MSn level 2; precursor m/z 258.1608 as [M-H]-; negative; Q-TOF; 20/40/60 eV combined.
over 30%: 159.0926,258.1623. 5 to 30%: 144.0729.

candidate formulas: C15H21N3O (-1.5 ppm), C10H21F4N3 (+3.5 ppm), C8H18FN9 (+4.5 ppm), C12H22FN3O2 (-5.9 ppm), C14H26ClNO (-8.5 ppm); 6 CHNOPSFCl formulas within 10 ppm
formula: C15H21N3O
fragments: 159.0926 C10H11N2-
smiles: Cc1cc2ncn(CC(=O)NC(C)(C)C)c2cc1C
name: N-tert-butyl-2-(5,6-dimethyl-1H-1,3-benzodiazol-1-yl)acetamide
